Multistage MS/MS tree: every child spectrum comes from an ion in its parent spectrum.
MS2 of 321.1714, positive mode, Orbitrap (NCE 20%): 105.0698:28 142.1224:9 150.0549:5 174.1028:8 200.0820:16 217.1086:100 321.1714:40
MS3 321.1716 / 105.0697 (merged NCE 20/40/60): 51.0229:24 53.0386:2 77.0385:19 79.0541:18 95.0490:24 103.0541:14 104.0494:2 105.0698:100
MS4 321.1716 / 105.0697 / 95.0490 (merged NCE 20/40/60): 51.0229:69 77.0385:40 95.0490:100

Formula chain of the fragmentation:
C19H21N4O+, minus C11H12N4O gives C8H9+
Question: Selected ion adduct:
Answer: [M+H]+
Question: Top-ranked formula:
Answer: C19H20N4O
Question: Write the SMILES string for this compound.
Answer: N(C(=O)NCc1ccccc1-n1ccnc1)C(C)c1ccccc1
